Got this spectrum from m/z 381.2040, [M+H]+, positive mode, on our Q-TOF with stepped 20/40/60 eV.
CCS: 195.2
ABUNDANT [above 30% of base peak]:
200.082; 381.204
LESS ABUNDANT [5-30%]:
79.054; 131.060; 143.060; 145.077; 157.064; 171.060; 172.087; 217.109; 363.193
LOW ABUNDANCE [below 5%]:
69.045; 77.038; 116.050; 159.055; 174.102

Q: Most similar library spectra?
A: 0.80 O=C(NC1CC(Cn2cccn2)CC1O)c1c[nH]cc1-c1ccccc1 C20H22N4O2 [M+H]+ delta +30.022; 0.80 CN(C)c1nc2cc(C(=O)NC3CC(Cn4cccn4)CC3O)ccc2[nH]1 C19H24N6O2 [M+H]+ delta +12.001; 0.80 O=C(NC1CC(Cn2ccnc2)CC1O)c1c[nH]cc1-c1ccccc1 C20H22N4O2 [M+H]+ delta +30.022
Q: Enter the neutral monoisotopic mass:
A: 380.1961
Q: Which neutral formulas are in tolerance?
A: C20H24N6O2 (+1.7 ppm), C17H28N6O2S (-7.2 ppm), C20H26F6 (+7.5 ppm), C15H22F2N10 (-7.8 ppm); 63 CHNOPSFCl formulas within 10 ppm
Q: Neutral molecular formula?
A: C20H24N6O2
Q: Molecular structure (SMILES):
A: CN(C)c1ncnc2cc(C(=O)NC3CC(Cn4cccn4)CC3O)ccc12
